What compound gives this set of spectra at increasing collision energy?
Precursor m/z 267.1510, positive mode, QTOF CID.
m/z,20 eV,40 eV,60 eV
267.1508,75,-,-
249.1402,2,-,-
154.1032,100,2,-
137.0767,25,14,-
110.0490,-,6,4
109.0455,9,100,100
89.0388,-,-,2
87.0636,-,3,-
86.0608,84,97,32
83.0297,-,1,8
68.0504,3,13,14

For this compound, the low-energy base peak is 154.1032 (C9H13FN+) and the high-energy base peak is 109.0455 (C7H6F+).
{"adduct": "[M+H]+", "fragments": "154.1032 C9H13FN+; 137.0767 C9H10F+; 109.0455 C7H6F+; 86.0608 C4H8NO+; 68.0504 C4H6N+", "formula": "C14H19FN2O2", "smiles": "CC(Cc1ccccc1F)NC(=O)C1CC(O)CN1"}
